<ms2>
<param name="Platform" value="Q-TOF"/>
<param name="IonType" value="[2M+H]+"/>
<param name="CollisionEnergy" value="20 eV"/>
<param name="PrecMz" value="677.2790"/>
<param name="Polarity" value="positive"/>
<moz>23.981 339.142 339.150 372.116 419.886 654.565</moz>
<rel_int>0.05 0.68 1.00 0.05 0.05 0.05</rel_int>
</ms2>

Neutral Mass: 338.1354
Formula: C16H17F3N4O
